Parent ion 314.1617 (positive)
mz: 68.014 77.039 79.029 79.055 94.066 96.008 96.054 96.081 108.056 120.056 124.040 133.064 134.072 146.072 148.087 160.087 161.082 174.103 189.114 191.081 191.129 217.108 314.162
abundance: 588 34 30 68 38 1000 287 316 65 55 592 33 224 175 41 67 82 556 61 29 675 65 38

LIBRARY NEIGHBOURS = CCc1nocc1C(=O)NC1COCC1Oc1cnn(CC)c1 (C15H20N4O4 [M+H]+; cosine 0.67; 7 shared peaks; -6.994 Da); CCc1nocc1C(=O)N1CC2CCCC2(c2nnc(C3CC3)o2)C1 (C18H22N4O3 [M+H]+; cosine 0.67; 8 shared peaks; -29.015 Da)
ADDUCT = [M+H]+
NEUTRAL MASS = 313.1539
FORMULA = C16H19N5O2
FRAGMENTS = 191.129 C10H15N4+, 174.103 C10H12N3+, 124.040 C6H6NO2+, 96.008 C4H2NO2+, 68.014 C3H2NO+
SMILES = CCc1nocc1C(=O)N1CC2CCC(C1)N2c1ncccn1
NAME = 3-(3-ethyl-1,2-oxazole-4-carbonyl)-8-(pyrimidin-2-yl)-3,8-diazabicyclo[3.2.1]octane
INSTRUMENT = Bruker timsTOF Pro 2
COLLISION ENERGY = 40 eV
CCS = 175.3
